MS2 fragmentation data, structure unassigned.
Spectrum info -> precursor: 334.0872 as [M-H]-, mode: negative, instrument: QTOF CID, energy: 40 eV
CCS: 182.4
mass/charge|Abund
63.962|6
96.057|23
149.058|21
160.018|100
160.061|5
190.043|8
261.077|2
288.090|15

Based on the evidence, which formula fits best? C15H17N3O4S. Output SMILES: Cn1cc(NS(=O)(=O)c2cc(C(=O)O)cc3c2CCCC3)cn1.
